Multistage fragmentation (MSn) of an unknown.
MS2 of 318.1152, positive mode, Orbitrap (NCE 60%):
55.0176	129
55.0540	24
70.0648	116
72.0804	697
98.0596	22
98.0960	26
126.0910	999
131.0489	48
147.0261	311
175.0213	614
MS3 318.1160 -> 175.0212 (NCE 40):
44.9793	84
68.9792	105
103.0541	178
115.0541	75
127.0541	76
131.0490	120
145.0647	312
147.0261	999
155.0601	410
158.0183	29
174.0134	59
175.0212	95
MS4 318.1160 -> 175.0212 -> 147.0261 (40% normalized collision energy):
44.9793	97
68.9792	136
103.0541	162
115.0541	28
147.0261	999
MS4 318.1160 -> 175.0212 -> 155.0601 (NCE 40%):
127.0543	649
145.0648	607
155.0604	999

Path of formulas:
C17H20NO3S+ -(C7H13NO2)-> C10H7OS+ -(CO)-> C9H7S+
ADDUCT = [M+H]+
FORMULA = C17H19NO3S
SMILES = O=C(CCS(=O)(=O)c1ccc2ccccc2c1)N1CCCC1
NAME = 2-naphthyl 3-oxo-3-(1-pyrrolidinyl)propyl sulfone
